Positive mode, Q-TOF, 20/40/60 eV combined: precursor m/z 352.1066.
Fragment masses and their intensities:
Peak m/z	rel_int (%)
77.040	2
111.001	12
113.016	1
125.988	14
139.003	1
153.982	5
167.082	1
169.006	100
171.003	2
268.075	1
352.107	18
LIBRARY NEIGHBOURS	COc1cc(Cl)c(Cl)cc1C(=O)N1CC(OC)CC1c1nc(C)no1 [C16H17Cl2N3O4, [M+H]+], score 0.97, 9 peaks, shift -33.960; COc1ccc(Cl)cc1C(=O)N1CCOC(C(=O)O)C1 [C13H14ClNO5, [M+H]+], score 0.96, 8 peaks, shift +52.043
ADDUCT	[M+H]+
FORMULA	C16H18ClN3O4
SMILES	COc1ccc(Cl)cc1C(=O)NCC1CCOC1c1nc(C)no1
NAME	5-chloro-2-methoxy-N-{[(2S,3S)-2-(3-methyl-1,2,4-oxadiazol-5-yl)oxolan-3-yl]methyl}benzamide
